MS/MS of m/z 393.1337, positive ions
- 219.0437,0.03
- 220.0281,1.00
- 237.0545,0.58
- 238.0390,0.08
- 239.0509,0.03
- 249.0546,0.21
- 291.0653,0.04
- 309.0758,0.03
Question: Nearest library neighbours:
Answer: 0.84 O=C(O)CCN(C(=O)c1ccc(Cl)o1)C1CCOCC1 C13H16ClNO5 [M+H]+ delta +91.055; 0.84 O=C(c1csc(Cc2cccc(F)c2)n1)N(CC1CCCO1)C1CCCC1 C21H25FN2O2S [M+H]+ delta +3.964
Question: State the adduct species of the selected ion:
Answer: [M+H]+
Question: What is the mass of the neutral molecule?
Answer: 392.1251
Question: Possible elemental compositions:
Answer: C18H21ClN4O4 (+3.3 ppm), C12H19F2N8O3P (-5.5 ppm), C12H22F2N2O10 (+5.5 ppm), C16H20F4N4OS (-7.6 ppm); 156 CHNOPSFCl formulas within 10 ppm
Question: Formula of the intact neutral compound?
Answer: C18H21ClN4O4
Question: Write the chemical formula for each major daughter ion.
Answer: 309.0758 C13H14ClN4O3+; 220.0281 C10H7ClN3O+
Question: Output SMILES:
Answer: Cc1nc(C(=O)N(CCC(=O)O)C2CCOCC2)nn1-c1ccccc1Cl
Question: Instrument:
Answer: Bruker timsTOF Pro 2
Question: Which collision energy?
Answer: 40 eV
Question: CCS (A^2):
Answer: 191.3
